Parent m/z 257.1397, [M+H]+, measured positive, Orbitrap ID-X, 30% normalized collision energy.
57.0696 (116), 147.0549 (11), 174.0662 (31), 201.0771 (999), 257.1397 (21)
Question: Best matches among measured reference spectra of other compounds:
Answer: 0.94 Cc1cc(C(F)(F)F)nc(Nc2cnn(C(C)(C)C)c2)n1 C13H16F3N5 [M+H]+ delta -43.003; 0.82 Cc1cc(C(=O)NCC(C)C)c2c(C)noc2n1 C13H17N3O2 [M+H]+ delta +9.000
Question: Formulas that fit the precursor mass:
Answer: C14H16N4O (0.0 ppm), C14H24S2 (+1.9 ppm), C11H17FN4O2 (-4.4 ppm); 5 CHNOPSFCl formulas within 5 ppm
Question: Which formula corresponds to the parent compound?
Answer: C14H16N4O
Question: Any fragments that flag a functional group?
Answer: 57.0696 = butyl cation
Question: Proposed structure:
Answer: CC(C)(C)n1cc(-c2cccc3[nH]c(=O)[nH]c23)cn1
